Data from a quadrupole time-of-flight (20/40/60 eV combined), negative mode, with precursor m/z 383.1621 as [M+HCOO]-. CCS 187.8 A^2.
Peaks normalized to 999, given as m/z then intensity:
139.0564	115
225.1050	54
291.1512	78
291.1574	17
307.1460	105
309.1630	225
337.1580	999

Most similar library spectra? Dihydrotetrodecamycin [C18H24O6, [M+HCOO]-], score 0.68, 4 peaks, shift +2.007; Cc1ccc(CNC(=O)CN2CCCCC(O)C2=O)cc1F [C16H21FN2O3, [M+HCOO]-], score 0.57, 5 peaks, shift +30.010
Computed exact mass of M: 338.1642
What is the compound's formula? C17H23FN2O4
Determine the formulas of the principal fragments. 337.1580 C17H22FN2O4-; 309.1630 C16H22FN2O3-; 139.0564 C8H8FO-
Losses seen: CH2O2 (formic acid from the adduct) to 337.1580
Top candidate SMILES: COCc1cc(CNC(=O)CN2CCCCC(O)C2=O)ccc1F
